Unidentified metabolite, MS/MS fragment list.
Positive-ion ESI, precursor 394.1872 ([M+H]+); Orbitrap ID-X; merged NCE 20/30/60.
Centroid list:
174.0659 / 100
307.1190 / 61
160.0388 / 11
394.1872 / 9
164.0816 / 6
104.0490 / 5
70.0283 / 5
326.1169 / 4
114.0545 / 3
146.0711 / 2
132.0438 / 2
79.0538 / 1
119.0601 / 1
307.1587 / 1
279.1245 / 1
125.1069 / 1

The [M+H]+ assignment implies a neutral mass of 394.1872 - 1.0073 = 393.1799 Da.
The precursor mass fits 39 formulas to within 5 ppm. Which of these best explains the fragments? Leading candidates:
C21H23N5O3 -0.4 ppm, 97%
C15H24N9O2P +2.2 ppm, 97%
C19H28N3O4P -4.6 ppm, 97%
Tied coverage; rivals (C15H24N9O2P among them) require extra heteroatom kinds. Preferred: C21H23N5O3, -0.4 ppm, RDBE 13.
Taking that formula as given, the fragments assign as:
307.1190 C17H15N4O2+, loss of morpholine (C4H9NO)
174.0659 C9H8N3O+, loss of C12H16N2O2
160.0388 C9H6NO2+, loss of C12H18N4O
104.0490 C7H6N+, loss of C14H18N4O3
70.0283 C3H4NO+, loss of C18H20N4O2
Pieces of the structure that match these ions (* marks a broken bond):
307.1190 *C(=O)c1cccc(NC(=O)c2cnc3c(c2)c(C)nn3C)c1C
174.0659 *C(=O)c1cnc2c(c1)c(C)nn2C
160.0388 *C(=O)Nc1cccc(C(*)=O)c1C
104.0490 *Nc1cccc(*)c1C
All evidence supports C21H23N5O3 with the connectivity c1nc2c(cc1C(=O)Nc1cccc(C(=O)N3CCOCC3)c1C)c(C)nn2C.
